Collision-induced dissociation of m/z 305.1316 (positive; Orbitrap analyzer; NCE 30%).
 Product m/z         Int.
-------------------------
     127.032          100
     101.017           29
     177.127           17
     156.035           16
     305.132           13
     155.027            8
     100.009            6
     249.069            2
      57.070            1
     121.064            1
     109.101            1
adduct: [M+H]+
neutral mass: 304.1245
precursor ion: C16H21N2O2S+
fragments: 177.127 C12H17O+; 156.035 C6H8N2OS+; 155.027 C6H7N2OS+; 127.032 C5H7N2S+; 101.017 C3H5N2S+; 100.009 C3H4N2S+
formula: C16H20N2O2S
rdbe: 8
groups: amide; benzene ring; thiazole
smiles: CC(Oc1ccc(C(C)(C)C)cc1)C(=O)Nc1nccs1
